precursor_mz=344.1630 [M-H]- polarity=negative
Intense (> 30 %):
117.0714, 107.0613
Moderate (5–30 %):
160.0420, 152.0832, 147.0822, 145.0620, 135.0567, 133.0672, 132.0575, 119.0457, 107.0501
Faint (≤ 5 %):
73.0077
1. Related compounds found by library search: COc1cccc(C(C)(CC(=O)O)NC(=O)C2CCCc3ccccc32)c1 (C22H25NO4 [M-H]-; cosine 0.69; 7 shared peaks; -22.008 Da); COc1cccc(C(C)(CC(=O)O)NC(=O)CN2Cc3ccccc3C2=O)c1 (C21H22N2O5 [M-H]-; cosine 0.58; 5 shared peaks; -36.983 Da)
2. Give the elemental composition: C18H23N3O4
3. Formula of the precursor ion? C18H22N3O4-
4. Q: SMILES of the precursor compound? COc1cccc(C(C)(CC(=O)O)NC(=O)Cn2nc(C)cc2C)c1
5. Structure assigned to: 3-[2-(3,5-dimethyl-1H-pyrazol-1-yl)acetamido]-3-(3-methoxyphenyl)butanoic acid
6. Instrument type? Bruker timsTOF Pro 2
7. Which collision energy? 60 eV
8. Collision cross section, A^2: 185.6
